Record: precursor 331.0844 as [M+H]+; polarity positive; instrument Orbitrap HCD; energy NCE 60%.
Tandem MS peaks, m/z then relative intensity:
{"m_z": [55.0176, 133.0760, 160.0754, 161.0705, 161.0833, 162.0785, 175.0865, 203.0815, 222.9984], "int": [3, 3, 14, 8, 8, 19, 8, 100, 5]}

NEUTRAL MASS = 330.0771
FORMULA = C17H15ClN2O3
FRAGMENTS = 203.0815 C11H11N2O2+; 162.0785 C9H10N2O+; 160.0754 C10H10NO+
SMILES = O=C(COc1ccc(Cl)cc1)Nc1ccc2c(c1)CCC(=O)N2
